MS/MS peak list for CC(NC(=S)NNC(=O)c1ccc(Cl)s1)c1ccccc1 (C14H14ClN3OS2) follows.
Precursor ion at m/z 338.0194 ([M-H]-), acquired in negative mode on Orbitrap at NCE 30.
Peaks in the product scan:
Ion m/z:
57.0089,71.9782,125.0713,138.9965,174.9730,184.9573,198.9602,216.9295
I:
4.5,2.9,9.6,11.6,100.0,2.1,5.8,2.3
label:
CHN2O-,CN2S-,-,C5H3N2OS-,C5H4ClN2OS-,-,-,C6H2ClN2OS2-
